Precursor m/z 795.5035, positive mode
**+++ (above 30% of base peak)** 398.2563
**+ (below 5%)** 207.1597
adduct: [2M+H]+
formula: C22H31N5O2
instrument: Bruker timsTOF Pro 2
collision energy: 20 eV
ccs: 278.6
